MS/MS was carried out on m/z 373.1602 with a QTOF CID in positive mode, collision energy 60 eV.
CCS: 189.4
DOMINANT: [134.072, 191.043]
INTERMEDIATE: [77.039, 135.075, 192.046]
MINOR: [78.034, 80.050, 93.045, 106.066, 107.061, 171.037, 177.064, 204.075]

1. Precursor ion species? [M+H]+
2. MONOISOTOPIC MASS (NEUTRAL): 372.1522
3. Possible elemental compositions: C15H19F3N6O2 (+2.1 ppm), C13H24F3N4O3P (-2.4 ppm), C14H30Cl2N4OS (+3.2 ppm), C14H29O9P (-5.4 ppm); 96 CHNOPSFCl formulas within 10 ppm
4. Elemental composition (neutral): C15H19F3N6O2
5. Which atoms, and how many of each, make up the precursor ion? C15H20F3N6O2+
6. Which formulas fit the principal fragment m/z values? 204.075 C8H9F3N3+, 191.043 C7H6F3N2O+, 171.037 C7H5F2N2O+, 80.050 C5H6N+
7. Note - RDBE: 8
8. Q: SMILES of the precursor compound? c1c(C(=O)NC2CCc3nc(COC)nn3C2)c(C)nn1CC(F)(F)F
